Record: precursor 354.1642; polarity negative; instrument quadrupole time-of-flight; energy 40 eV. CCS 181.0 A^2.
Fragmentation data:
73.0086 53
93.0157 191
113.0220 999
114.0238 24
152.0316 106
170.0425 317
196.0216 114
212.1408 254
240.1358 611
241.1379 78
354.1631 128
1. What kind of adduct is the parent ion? [M-H]-
2. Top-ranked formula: C17H23F2N3O3
3. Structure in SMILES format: CN(C)C1(CNC(=O)CNC(=O)c2cc(F)cc(F)c2)CCOCC1
